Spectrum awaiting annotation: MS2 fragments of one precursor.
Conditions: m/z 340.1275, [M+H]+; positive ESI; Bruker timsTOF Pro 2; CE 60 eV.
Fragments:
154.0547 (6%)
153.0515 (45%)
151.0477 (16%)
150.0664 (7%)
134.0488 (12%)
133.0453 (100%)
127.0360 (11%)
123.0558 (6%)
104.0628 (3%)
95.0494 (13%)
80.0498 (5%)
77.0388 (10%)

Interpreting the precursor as [M+H]+ gives M = 340.1275 - 1.0073, i.e. 339.1202 Da.
Taking C16H16F3N3O2 from the 64 candidates at 10 ppm (+2.2 ppm error, RDBE 9).
The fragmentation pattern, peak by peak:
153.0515 C9H7F2+, loss of C7H10FN3O2
150.0664 C7H8N3O+, loss of C9H9F3O
133.0453 C9H6F+, loss of C7H11F2N3O2
127.0360 C7H5F2+, loss of C9H12FN3O2
123.0558 C6H7N2O+, loss of C10H10F3NO
77.0388 C6H5+, loss of C10H12F3N3O2; phenyl
Fragment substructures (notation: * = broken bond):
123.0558 *c1c(C)c(C)n[nH]c1=O
77.0388 *c1ccc(*)cc1
Top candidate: 5,6-dimethyl-3-oxo-N-{2-[4-(trifluoromethyl)phenyl]ethyl}-2,3-dihydropyridazine-4-carboxamide, C16H16F3N3O2, SMILES C(=O)(NCCc1ccc(C(F)(F)F)cc1)c1c(C)c(C)n[nH]c1=O
